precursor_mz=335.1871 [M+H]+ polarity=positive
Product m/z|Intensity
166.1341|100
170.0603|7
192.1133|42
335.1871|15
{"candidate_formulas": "C20H22N4O (+1.4 ppm), C10H20F2N10O (+2.6 ppm), C9H25ClF2N8O (-2.9 ppm), C10H23FN10S (-4.1 ppm), C16H30O5S (-4.7 ppm); 17 CHNOPSFCl formulas within 5 ppm", "formula": "C20H22N4O", "fragments": "192.1133 C10H14N3O+; 170.0603 C11H8NO+; 166.1341 C9H16N3+", "rdbe": "12", "groups": "amide, benzene ring, piperidine, imidazole", "name": "4-[(1H-imidazol-2-yl)methyl]-1-(5-phenyl-1H-pyrrole-2-carbonyl)piperidine", "smiles": "O=C(c1ccc(-c2ccccc2)[nH]1)N1CCC(Cc2ncc[nH]2)CC1", "instrument": "Orbitrap ID-X", "collision_energy": "20% (normalized)"}
